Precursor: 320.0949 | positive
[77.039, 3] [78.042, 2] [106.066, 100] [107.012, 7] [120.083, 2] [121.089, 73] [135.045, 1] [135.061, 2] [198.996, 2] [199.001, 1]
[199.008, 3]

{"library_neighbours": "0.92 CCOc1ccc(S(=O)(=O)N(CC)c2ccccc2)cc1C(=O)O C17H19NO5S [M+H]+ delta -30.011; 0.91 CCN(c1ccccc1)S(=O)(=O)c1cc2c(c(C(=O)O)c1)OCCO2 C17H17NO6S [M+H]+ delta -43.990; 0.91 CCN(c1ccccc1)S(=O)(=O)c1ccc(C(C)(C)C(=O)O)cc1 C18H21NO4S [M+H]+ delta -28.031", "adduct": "[M+H]+", "formula": "C16H17NO4S", "diagnostic_ions": "77.039 = phenyl", "smiles": "CCN(c1ccccc1)S(=O)(=O)c1ccc2c(c1)OCCO2", "instrument": "Bruker timsTOF Pro 2", "collision_energy": "20/40/60 eV combined", "ccs": "163.0"}
